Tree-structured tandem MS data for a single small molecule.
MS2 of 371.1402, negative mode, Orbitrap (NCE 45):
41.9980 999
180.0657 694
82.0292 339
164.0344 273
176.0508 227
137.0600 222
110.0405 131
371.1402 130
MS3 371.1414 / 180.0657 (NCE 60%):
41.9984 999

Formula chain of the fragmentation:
C20H20FN2O4-, minus C11H10FNO gives C9H10NO3-
1. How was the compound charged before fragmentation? [M-H]-
2. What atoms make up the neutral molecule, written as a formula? C20H21FN2O4
3. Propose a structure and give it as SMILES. C(NC(=O)c1cc(OC)cc(OC)c1)C1CC(=O)N(c2ccc(F)cc2)C1
